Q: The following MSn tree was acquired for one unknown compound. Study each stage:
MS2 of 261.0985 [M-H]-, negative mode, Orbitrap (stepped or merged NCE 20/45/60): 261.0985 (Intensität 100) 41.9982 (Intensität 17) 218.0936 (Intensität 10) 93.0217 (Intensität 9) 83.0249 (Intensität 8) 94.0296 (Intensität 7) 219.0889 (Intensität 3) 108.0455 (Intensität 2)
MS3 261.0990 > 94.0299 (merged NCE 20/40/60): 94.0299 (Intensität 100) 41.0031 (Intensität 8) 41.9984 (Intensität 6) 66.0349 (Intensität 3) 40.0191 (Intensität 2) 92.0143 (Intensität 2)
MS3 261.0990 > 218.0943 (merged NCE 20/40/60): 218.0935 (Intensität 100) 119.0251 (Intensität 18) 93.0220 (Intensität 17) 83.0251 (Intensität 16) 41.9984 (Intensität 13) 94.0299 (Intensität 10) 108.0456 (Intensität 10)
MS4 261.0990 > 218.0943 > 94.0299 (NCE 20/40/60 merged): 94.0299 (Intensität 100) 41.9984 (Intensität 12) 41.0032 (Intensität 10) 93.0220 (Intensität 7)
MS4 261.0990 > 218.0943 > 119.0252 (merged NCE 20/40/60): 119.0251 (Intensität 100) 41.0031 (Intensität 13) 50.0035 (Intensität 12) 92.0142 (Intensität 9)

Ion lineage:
C12H13N4O3- -(C7H9N3O2)-> C5H4NO-
C12H13N4O3- -(CHNO)-> C11H12N3O2- -(C6H8N2O)-> C5H4NO-
C12H13N4O3- -(CHNO)-> C11H12N3O2- -(C5H9NO)-> C6H3N2O-
FORMULA	C12H14N4O3
SMILES	O=C(c1ccc(=O)[nH]c1)N1CCN2C(=O)NCC2C1
